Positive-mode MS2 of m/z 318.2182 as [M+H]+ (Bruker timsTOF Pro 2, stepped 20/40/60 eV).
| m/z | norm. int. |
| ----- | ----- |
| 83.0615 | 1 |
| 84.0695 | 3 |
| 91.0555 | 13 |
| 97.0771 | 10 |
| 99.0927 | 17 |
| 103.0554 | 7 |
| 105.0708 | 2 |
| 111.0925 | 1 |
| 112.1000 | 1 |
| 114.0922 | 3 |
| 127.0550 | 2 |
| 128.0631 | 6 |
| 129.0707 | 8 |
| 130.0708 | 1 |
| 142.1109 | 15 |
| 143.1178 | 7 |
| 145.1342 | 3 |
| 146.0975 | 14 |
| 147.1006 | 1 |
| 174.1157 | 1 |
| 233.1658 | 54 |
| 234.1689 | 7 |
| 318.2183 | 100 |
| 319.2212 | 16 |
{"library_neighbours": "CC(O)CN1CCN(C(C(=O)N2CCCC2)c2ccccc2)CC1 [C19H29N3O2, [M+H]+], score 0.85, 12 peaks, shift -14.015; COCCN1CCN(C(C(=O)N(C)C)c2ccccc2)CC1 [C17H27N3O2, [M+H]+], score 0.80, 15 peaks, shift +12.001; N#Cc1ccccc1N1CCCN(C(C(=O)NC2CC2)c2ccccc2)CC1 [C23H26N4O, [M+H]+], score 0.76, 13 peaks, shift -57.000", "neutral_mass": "317.2103", "formula": "C18H27N3O2", "fragments": "233.1658 C14H21N2O+; 142.1109 C7H14N2O+; 99.0927 C5H11N2+", "smiles": "COCCN1CCN(C(C(=O)NC2CC2)c2ccccc2)CC1"}
